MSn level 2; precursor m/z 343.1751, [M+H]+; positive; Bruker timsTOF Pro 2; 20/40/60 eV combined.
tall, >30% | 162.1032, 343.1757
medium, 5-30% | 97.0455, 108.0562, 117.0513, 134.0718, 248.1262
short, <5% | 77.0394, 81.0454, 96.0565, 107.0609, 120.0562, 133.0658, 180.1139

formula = C16H21F3N4O
smiles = O=C(NC1CCCN(c2cccnn2)C1)C1(C(F)(F)F)CCCC1
